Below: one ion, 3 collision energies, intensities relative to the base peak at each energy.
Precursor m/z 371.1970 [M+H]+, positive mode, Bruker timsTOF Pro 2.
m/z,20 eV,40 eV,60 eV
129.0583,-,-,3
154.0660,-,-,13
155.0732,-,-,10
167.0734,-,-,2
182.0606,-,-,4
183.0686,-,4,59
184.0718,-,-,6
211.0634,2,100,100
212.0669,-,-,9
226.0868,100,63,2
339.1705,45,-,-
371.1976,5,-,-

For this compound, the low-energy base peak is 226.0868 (C14H12NO2+) and the high-energy base peak is 211.0634 (C13H9NO2+).
fragments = 339.1705 C20H23N2O3+, 226.0868 C14H12NO2+, 211.0634 C13H9NO2+, 183.0686 C12H9NO+, 154.0660 C11H8N+
formula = C21H26N2O4
smiles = COc1ccccc1Nc1ccccc1C(=O)NCC1(OC)CCOCC1
